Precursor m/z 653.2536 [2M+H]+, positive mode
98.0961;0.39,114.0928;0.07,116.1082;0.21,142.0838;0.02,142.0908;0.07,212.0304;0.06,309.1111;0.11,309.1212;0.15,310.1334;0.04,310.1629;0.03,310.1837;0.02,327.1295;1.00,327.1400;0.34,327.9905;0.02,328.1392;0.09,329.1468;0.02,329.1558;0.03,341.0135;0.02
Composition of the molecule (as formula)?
C16H17F3N2O2
Major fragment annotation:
309.1212 C16H16F3N2O+, 116.1082 C6H14NO+, 98.0961 C6H12N+
Predicted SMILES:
CN(C(=O)c1cc2ccc(C(F)(F)F)cc2[nH]1)C1CCCC1O
MS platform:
Bruker timsTOF Pro 2
CE:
40 eV
